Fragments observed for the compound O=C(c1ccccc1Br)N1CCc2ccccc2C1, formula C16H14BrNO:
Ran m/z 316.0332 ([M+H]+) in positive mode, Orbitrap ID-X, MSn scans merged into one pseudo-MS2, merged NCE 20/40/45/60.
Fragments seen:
**30-100%** 76.0307	182.9442	316.0329
**5-30%** 75.0229	94.0413	154.9490	172.9598
